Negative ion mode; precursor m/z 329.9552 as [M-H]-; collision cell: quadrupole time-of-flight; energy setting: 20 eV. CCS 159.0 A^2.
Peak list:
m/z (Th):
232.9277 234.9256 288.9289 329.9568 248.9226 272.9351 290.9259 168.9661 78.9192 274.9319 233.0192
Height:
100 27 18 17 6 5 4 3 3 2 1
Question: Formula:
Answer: C10H10BrN3O3S
Question: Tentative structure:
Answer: Brc1ccc(C)c(S(=O)(=O)Nc2nonc2C)c1
